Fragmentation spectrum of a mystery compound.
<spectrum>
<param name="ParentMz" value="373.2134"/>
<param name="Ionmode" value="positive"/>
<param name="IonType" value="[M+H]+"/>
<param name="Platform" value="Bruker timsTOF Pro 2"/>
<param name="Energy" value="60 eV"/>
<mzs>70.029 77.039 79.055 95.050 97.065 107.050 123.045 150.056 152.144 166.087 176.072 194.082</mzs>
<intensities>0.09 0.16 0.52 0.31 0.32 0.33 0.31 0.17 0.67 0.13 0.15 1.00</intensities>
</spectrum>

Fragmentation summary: 194.082 C10H12NO3+, 152.144 C10H18N+, 107.050 C7H7O+, 97.065 C6H9O+, 79.055 C6H7+
Looking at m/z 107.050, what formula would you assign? C7H7O+
Which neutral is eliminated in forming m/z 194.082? C11H17NO
Formula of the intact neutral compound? C21H28N2O4
Which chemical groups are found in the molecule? amide; imide; pyrrolidine
Candidate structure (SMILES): C12CCC(O1)C1C(=O)N(C(C)C(=O)N3CC4C5CCC(C5)C4(C)C3)C(=O)C21
